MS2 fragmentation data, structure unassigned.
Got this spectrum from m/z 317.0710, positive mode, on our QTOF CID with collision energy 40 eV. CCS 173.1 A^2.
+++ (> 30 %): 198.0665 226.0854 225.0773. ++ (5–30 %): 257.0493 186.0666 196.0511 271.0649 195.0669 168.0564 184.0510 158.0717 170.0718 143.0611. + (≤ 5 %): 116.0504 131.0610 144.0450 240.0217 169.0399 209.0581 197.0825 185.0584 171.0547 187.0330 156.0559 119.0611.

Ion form [M+H]+; neutral M computed as 317.0710 - 1.0073 = 316.0637.
80 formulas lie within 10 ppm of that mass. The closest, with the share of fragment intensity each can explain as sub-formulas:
C14H12N4O3S +2.3 ppm, 100%
C12H17N2O4PS -3.0 ppm, 99%
C13H14ClFN2O4 +3.5 ppm, 99%
C10H11F2N6O2P -3.8 ppm, 100%
Tie-break: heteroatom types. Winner C14H12N4O3S (+2.3 ppm, RDBE 11); runner-up C10H11F2N6O2P needs more element kinds.
Fragments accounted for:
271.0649 C13H11N4OS+, loss of formic acid (or H2O + CO) (CH2O2)
257.0493 C12H9N4OS+, loss of acetic acid (C2H4O2)
240.0217 C12H6N3OS+, loss of C2H7NO2
225.0773 C12H9N4O+, loss of C2H4O2S
196.0511 C11H6N3O+, loss of C3H7NO2S
195.0669 C11H7N4+, loss of C3H6O3S
Likely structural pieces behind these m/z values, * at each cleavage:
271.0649 *CSCc1nc2c(cnn2-c2ccccc2)c(=O)[nH]1
257.0493 *SCc1nc2c(cnn2-c2ccccc2)c(=O)[nH]1
225.0773 *Cc1nc2c(cnn2-c2ccccc2)c(=O)[nH]1
Identified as 2-[({4-oxo-1-phenyl-1H,4H,5H-pyrazolo[3,4-d]pyrimidin-6-yl}methyl)sulfanyl]acetic acid (C14H12N4O3S); SMILES: O=C(O)CSCc1nc2c(cnn2-c2ccccc2)c(=O)[nH]1
Caveat: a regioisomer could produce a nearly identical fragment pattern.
